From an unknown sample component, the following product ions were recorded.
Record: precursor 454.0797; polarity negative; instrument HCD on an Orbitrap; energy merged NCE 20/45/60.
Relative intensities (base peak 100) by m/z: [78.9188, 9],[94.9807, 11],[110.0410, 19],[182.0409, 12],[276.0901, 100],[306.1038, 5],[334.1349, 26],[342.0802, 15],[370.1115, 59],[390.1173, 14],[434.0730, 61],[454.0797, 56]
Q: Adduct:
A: [M-H]-
Q: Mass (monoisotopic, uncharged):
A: 455.0882
Q: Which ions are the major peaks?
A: 434.0730 C20H18ClFN3O3S-, 110.0410 C6H5FN-
Q: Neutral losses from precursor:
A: FH (hydrogen fluoride) to 434.0730
Q: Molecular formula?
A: C20H20ClF2N3O3S
Q: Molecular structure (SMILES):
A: O=C(c1cc(S(=O)(=O)Nc2ccccc2F)c(F)cc1Cl)N1CCN2CCCC2C1
